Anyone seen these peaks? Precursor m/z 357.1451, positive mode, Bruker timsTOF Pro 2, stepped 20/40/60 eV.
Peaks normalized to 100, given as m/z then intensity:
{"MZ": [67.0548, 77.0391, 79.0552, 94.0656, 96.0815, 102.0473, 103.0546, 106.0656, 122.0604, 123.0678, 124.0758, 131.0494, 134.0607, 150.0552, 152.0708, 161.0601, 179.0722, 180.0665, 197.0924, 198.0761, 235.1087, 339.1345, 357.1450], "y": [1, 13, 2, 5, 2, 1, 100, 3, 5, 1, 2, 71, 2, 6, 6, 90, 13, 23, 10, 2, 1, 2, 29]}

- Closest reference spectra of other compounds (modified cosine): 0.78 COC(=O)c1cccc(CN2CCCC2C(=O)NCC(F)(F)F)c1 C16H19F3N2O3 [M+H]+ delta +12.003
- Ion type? [M+H]+
- Monoisotopic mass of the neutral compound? 356.1372
- Candidate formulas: C19H20N2O5 (+1.7 ppm), C14H20F4N2O4 (+5.3 ppm), C20H21FN2OS (+5.5 ppm), C19H29ClS2 (-5.9 ppm), C19H23ClF2O2 (+6.6 ppm); 82 CHNOPSFCl formulas within 10 ppm
- Based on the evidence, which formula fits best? C19H20N2O5
- Count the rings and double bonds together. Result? 11
- What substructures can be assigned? amide, benzene ring
- Structure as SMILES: O=C(NC1(c2ccc3c(c2)OCO3)CC1)c1coc(C2CCOCC2)n1
